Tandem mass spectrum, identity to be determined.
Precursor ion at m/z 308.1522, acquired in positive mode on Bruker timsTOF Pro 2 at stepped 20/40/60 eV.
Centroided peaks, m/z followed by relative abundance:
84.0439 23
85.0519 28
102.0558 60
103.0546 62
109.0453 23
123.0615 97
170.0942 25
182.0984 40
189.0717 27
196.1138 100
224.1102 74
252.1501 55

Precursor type [M+H]+; M(neutral) = 308.1522 - 1.0073 = 307.1449 Da.
Searched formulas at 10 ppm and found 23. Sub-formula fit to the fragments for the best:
C14H18FN5O2 +1.5 ppm, 100%
C11H19F2N5O3 -2.2 ppm, 86%
C17H17N5O +5.3 ppm, 76%
C9H21N7O3S +7.4 ppm, 74%
C11H22FN5O2S -9.4 ppm, 90%
C14H18FN5O2 is favoured by the fragmentation data (+1.5 ppm; RDBE 8).
Taking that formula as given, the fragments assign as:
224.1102 C12H15FNO2+, loss of C2H4N4
196.1138 C11H15FNO+, loss of C3H4N4O
182.0984 C10H13FNO+, loss of C4H6N4O
123.0615 C8H8F+, loss of C6H11N5O2
103.0546 C8H7+, loss of C6H12FN5O2
102.0558 C4H8NO2+, loss of C10H11FN4
85.0519 C2H5N4+, loss of C12H14FNO2
Proposed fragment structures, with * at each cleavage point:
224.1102 *C(Cc1ccc(F)cc1)C(=O)NCCCO
196.1138 *CCNC(=O)C(*)Cc1ccc(F)cc1
182.0984 *CNC(=O)C(*)Cc1ccc(F)cc1
123.0615 *C(*)Cc1ccc(F)cc1
Output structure n1nnn(C(Cc2ccc(F)cc2)C(=O)NCCCO)c1C, formula C14H18FN5O2.
